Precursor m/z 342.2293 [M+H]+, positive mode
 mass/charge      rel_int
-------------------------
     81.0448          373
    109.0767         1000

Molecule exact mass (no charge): 341.2216. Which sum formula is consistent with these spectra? C19H27N5O. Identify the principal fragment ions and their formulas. 109.0767 C6H9N2+; 81.0448 C4H5N2+. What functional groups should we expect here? amide; tertiary amine; pyridine; pyrazole. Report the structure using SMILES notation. CCn1cc(CN2CCCN(C(=O)CCc3ccncc3)CC2)cn1. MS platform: Bruker timsTOF Pro 2. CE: 40 eV. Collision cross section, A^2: 176.5.
